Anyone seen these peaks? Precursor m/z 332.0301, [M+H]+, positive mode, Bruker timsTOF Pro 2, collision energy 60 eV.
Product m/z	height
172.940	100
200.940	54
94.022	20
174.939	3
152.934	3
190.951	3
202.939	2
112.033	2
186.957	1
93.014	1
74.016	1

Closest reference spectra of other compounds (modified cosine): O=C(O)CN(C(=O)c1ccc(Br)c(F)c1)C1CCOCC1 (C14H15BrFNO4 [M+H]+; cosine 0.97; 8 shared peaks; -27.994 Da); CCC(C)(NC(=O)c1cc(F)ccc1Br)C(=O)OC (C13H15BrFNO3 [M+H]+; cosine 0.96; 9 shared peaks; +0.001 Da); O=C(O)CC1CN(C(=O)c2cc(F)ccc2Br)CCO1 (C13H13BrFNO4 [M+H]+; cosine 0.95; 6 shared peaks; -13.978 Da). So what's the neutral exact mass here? 331.0219. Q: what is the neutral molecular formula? C13H15BrFNO3. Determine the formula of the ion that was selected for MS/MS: C13H16BrFNO3+. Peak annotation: 172.940 C6H3BrF+, 94.022 C6H3F+. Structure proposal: O=C(c1ccc(F)c(Br)c1)N1CC(OC)CC1CO.
